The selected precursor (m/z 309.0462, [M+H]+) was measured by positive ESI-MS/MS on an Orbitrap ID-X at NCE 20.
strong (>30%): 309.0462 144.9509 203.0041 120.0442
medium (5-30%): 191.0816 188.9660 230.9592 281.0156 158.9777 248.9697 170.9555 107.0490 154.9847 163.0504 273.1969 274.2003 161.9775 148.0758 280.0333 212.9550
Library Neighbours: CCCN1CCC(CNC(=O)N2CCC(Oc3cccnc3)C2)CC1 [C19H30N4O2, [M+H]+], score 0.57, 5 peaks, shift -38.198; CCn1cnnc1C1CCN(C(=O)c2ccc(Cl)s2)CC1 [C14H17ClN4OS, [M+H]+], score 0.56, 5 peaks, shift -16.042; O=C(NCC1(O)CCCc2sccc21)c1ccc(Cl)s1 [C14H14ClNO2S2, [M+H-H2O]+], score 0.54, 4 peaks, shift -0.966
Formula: C14H13ClN2O2S
Smiles: O=C(NN=Cc1ccccc1OCC)c1ccc(Cl)s1
